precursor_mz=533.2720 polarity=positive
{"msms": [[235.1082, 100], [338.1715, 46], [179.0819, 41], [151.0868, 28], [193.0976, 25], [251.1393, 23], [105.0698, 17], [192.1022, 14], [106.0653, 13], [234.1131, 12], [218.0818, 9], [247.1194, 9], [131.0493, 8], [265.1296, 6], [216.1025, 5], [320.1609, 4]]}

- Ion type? [M+NH4]+
- Formula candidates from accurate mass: C25H33N5O7 (+0.3 ppm), C22H42FNO7S2 (-1.0 ppm), C26H29N9O3 (-2.3 ppm), C21H41Cl2FN5O2P (+4.4 ppm); 124 CHNOPSFCl formulas within 5 ppm
- Best-fit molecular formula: C25H33N5O7
- Which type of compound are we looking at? Peptidomimetics / Hybrid peptides
- Substance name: Asterinin D
- Compound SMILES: CCC(NC(=O)CC(NC(=O)C(CO)NC(=O)C(CC)NC(=O)c1ccc[nH]1)c1ccccc1)C(=O)O
- Genus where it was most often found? Aster
- MS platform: Orbitrap ID-X
- Energy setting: NCE 30%
